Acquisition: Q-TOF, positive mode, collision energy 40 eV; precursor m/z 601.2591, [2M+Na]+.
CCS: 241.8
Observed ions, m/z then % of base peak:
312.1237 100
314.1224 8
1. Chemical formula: C13H23NO4S
2. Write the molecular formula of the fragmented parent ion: C26H46N2NaO8S2+
